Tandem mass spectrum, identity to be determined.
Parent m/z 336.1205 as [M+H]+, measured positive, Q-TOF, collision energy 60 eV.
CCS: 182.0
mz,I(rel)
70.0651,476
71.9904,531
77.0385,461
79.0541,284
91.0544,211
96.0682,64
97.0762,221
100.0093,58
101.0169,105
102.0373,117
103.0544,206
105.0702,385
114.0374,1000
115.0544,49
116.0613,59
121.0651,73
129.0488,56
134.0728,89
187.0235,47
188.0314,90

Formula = C16H21N3OS2
Smiles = Cc1ccc(C)c(OCCSc2nnc(N3CCCC3)s2)c1
